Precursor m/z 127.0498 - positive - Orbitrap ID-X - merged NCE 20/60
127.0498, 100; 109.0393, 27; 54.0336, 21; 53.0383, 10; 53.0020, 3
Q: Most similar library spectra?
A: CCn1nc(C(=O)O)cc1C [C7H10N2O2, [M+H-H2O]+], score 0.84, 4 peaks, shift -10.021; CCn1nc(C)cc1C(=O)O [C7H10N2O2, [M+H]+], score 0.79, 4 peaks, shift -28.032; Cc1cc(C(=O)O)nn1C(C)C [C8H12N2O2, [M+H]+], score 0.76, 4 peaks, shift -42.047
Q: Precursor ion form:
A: [M+H]+
Q: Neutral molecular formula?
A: C5H6N2O2
Q: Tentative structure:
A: Cc1cc(C(=O)O)n[nH]1
